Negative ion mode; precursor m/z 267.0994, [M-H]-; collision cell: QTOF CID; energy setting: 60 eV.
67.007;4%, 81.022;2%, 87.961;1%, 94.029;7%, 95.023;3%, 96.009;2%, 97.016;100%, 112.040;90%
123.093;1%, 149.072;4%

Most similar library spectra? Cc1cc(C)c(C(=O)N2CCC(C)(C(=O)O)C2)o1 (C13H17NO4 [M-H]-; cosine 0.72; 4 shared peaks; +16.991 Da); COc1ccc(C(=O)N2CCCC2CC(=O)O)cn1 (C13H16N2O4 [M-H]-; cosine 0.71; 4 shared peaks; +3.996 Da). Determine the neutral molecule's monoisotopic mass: 268.1059. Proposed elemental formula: C12H16N2O5. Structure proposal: OC(=O)C1CCCCN1C(=O)c1cc(COC)on1. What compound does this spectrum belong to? (2R)-1-[5-(methoxymethyl)-1,2-oxazole-3-carbonyl]piperidine-2-carboxylic acid.
